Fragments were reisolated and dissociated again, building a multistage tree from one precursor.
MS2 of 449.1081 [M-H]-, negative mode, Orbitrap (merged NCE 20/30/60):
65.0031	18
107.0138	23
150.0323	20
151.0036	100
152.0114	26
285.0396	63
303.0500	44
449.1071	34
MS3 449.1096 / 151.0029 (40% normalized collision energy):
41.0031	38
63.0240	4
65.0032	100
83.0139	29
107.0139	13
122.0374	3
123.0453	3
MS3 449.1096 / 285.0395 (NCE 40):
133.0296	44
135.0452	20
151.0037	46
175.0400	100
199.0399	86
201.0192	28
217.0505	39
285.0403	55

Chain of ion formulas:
C21H21O11-, minus C14H18O7 gives C7H3O4-
C21H21O11-, minus C6H12O5 gives C15H9O6-
1. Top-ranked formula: C21H22O11
2. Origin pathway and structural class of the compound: Shikimates and Phenylpropanoids > Flavonoids
3. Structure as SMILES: CC1OC(OC2C(=O)c3c(O)cc(O)cc3OC2c2ccc(O)c(O)c2)C(O)C(O)C1O
4. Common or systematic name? Astilbin
